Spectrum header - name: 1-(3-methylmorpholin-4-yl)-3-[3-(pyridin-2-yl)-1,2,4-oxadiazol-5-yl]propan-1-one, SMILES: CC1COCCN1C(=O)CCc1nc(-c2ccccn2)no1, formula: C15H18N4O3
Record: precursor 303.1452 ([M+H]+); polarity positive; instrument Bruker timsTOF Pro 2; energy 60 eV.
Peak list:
strong (>30%): 78.034 [C5H4N+] 120.056 [C6H6N3+]
medium (5-30%): 121.041 102.092 [C5H12NO+] 105.045
weak (<5%): 70.029 [C3H4NO+] 98.060 [C5H8NO+]
